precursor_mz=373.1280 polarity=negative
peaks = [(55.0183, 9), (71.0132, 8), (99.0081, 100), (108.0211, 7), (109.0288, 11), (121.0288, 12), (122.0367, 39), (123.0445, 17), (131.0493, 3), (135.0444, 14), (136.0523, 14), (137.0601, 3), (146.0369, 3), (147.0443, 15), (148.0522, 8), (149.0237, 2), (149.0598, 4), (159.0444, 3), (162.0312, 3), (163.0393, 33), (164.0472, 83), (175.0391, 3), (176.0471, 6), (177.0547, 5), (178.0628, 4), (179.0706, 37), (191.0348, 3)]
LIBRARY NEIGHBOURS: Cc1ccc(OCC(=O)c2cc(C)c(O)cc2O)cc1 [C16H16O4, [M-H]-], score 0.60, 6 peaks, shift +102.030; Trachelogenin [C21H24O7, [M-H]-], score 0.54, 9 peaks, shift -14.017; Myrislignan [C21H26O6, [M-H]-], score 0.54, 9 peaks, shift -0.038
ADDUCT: [M-H]-
NEUTRAL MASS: 374.1366
FORMULA: C20H22O7
FRAGMENTS: 179.0706 C10H11O3-; 164.0472 C9H8O3-; 163.0393 C9H7O3-; 122.0367 C7H6O2-; 99.0081 C4H3O3-
NP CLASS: Shikimates and Phenylpropanoids > Lignans > Dibenzylbutyrolactone lignans
SMILES: COc1cc(CC2COC(=O)C2(O)Cc2ccc(O)c(OC)c2)ccc1O
REPORTED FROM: Wikstroemia indica, Trachelospermum axillare, Bupleurum salicifolium and others
INSTRUMENT: Orbitrap ID-X
COLLISION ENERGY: 60% (normalized)
